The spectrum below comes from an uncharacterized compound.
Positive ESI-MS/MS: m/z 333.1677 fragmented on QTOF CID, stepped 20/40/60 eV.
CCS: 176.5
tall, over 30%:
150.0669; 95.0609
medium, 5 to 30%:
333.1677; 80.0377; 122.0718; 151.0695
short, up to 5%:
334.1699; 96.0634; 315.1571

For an [M+H]+ ion, the uncharged species has mass 333.1677 - 1.0073 = 332.1604 Da.
Mass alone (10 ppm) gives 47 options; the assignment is C15H20N6O3, error +2.2 ppm, RDBE 9.
Fragment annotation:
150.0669 C7H8N3O+, loss of C8H13N3O2
122.0718 C6H8N3+, loss of C9H13N3O3
95.0609 C5H7N2+, loss of C10H14N4O3
80.0377 C4H4N2+, loss of C11H17N4O3
Annotated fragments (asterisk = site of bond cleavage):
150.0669 *C(=O)c1cnc(N(C)C)cn1
122.0718 *c1cnc(N(C)C)cn1
80.0377 *c1cnn(C)c1
The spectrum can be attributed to 5-(dimethylamino)-N-[(3S,4S)-4-[(1-methyl-1H-pyrazol-4-yl)oxy]oxolan-3-yl]pyrazine-2-carboxamide, C15H20N6O3, CN(C)c1cnc(C(=O)NC2COCC2Oc2cnn(C)c2)cn1.
